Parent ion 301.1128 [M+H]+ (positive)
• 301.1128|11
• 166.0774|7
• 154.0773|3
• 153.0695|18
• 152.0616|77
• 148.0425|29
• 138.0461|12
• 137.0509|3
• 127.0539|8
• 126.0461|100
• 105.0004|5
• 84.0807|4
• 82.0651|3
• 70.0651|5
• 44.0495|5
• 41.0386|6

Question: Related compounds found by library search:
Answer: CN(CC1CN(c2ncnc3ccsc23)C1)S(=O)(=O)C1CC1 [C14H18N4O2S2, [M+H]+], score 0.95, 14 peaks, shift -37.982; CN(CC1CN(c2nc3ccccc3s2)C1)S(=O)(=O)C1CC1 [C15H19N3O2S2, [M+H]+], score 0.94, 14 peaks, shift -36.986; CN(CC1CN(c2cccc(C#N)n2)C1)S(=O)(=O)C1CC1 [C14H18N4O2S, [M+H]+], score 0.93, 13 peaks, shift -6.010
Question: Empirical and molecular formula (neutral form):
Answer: C12H17FN4O2S
Question: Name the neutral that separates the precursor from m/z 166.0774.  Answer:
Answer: C4H9NO2S
Question: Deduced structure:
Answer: CN(CC1CN(c2ncncc2F)C1)S(=O)(=O)C1CC1
Question: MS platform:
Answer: Orbitrap ID-X
Question: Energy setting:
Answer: NCE 45%
